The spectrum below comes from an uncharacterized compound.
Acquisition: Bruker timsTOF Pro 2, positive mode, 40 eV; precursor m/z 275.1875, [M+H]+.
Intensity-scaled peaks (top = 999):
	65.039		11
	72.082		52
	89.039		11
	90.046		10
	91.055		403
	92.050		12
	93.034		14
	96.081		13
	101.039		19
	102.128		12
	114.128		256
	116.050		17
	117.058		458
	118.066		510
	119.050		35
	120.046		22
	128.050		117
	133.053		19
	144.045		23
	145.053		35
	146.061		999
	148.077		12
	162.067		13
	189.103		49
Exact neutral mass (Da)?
274.1794
What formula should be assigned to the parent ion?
C15H23N4O+
MS2 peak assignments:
114.128 C7H16N+, 72.082 C4H10N+
Identify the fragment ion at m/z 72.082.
C4H10N+
Identify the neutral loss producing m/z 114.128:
C8H7N3O
Formula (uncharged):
C15H22N4O
Rings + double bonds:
7
Substructures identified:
phenol; tertiary amine; benzene ring
Enter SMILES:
CC(C)N(Cc1cn(-c2ccc(O)cc2)nn1)C(C)C
